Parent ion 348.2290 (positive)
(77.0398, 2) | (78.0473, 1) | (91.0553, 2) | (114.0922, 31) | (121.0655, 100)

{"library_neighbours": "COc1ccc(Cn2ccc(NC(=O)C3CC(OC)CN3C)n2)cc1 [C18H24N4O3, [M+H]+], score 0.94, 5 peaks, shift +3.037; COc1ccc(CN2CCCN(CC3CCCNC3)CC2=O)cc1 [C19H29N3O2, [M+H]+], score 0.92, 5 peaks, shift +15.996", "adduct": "[M+H]+", "candidate_formulas": "C19H29N3O3 (+2.4 ppm), C17H31F2N3S (+3.0 ppm), C12H26FN9O2 (+6.8 ppm), C14H27F2N7O (-8.0 ppm); 19 CHNOPSFCl formulas within 10 ppm", "formula": "C19H29N3O3", "fragments": "121.0655 C8H9O+; 114.0922 C6H12NO+", "smiles": "COc1ccc(CN2CCN(C(=O)CN3CCC(O)CC3)CC2)cc1", "instrument": "Bruker timsTOF Pro 2", "collision_energy": "40 eV", "ccs": "197.9"}
